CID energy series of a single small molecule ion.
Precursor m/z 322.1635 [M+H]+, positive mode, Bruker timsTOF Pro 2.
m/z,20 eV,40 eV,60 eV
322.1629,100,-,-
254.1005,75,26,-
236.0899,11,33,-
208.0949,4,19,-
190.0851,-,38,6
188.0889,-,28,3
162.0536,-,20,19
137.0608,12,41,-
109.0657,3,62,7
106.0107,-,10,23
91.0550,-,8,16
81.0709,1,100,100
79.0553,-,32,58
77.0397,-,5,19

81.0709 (C6H9+) becomes the base peak at high energy, while 322.1629 (C15H23F3NO3+) holds that role at low energy.
- Main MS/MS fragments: 254.1005 C10H15F3NO3+; 236.0899 C10H13F3NO2+; 208.0949 C9H13F3NO+; 190.0851 C11H12NO2+; 162.0536 C7H7F3N+; 106.0107 C3H2F2NO+; 81.0709 C6H9+
- From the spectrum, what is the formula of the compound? C15H22F3NO3
- Structure, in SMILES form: C(=O)(O)C1CCC(C(=O)N(CC2CCC2)CC(F)(F)F)CC1
- Compound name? (1r,4r)-4-[(cyclobutylmethyl)(2,2,2-trifluoroethyl)carbamoyl]cyclohexane-1-carboxylic acid
